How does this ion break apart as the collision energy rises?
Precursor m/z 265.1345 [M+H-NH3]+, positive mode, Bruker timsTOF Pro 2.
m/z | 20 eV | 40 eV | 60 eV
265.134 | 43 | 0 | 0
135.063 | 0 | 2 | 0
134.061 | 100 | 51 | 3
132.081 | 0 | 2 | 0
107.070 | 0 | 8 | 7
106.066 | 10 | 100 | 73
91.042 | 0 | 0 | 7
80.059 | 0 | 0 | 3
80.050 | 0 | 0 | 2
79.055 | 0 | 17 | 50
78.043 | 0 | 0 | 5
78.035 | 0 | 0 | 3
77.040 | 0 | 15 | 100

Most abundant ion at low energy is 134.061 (C8H8NO+); at high energy it is 77.040 (C6H5+).
formula: C17H19N3O
smiles: Cc1ccc(C(=O)NC2Cc3ccccc3C2N)c(C)n1
